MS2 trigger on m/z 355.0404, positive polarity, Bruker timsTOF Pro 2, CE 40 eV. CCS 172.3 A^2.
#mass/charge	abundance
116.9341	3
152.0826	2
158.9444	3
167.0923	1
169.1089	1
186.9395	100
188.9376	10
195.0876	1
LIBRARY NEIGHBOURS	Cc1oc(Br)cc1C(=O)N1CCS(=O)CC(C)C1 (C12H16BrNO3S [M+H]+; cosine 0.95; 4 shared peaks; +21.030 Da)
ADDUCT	[M+H]+
FORMULA	C13H15BrN4O3
PRECURSOR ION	C13H16BrN4O3+
FRAGMENTS	186.9395 C6H4BrO2+, 116.9341 C3H2Br+
RDBE	8
SMILES	Cc1oc(Br)cc1C(=O)N1CCCCC1c1nc(=O)[nH][nH]1
